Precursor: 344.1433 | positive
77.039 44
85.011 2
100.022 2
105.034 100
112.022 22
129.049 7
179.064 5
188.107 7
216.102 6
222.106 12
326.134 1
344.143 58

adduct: [M+H]+
candidate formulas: C18H21N3O2S (+1.7 ppm), C14H27ClFNO3S (-7.0 ppm), C14H17N9S (+9.5 ppm); 59 CHNOPSFCl formulas within 10 ppm
formula: C18H21N3O2S
fragments: 222.106 C11H16N3S+; 188.107 C12H14NO+; 112.022 C5H6NS+; 105.034 C7H5O+; 77.039 C6H5+
smiles: O=C(NCCc1cscn1)C1CCN(C(=O)c2ccccc2)CC1
instrument: Bruker timsTOF Pro 2
collision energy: stepped 20/40/60 eV
ccs: 171.6
